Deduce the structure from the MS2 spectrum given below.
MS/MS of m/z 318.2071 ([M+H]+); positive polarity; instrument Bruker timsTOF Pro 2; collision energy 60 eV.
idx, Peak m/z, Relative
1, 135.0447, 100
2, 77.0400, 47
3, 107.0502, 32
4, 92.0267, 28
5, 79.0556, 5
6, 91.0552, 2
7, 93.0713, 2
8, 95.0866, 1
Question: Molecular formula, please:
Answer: C19H27NO3
Question: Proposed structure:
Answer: COc1ccc(C(=O)N2CCCC2C2CC(C)CCC2O)cc1
